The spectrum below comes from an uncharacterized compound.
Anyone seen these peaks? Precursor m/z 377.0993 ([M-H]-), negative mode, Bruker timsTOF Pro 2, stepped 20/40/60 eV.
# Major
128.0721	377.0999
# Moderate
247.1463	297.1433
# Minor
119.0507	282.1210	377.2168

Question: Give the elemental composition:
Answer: C15H20F2N2O5S
Question: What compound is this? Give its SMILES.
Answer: CC(NS(=O)(=O)N1CCC(C(=O)O)CC1)c1cccc(OC(F)F)c1
